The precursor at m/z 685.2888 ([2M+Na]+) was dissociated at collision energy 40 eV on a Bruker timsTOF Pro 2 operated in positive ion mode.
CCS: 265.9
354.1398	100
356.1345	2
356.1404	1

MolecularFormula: C18H19F2N3O. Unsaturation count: 10.
